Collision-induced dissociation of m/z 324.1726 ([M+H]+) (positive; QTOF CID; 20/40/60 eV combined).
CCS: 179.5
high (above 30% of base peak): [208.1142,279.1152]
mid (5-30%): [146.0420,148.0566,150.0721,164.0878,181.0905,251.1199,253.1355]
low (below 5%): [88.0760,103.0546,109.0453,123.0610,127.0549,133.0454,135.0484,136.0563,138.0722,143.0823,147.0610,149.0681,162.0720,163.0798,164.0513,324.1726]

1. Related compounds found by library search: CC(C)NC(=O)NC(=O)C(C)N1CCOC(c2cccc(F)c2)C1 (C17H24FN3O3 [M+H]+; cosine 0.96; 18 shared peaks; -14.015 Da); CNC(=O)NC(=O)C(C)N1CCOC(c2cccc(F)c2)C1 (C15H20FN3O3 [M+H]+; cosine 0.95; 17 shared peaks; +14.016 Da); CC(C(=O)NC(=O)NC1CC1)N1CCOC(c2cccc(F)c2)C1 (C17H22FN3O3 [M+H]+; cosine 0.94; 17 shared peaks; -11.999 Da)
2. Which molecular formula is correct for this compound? C16H22FN3O3
3. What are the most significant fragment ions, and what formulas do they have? 279.1152 C14H16FN2O3+, 251.1199 C13H16FN2O2+, 208.1142 C12H15FNO+, 150.0721 C9H9FN+, 146.0420 C9H5FN+
4. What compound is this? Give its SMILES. O=C(NCC)NC(=O)C(C)N1CCOC(c2cccc(F)c2)C1
